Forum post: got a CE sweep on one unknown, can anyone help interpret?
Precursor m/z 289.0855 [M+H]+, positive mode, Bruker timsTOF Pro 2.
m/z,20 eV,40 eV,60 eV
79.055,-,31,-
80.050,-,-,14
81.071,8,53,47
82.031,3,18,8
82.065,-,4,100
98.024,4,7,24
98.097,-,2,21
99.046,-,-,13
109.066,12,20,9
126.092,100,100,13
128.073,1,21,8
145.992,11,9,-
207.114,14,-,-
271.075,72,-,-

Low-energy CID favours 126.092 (C7H12NO+), whereas high-energy CID favours 82.065 (C5H8N+).
- Suggest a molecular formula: C11H16N2O5S
- What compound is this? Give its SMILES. CC1CCC(C(=O)O)CN1S(=O)(=O)Cc1ccon1
- Name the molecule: 6-methyl-1-[(1,2-oxazol-3-yl)methanesulfonyl]piperidine-3-carboxylic acid
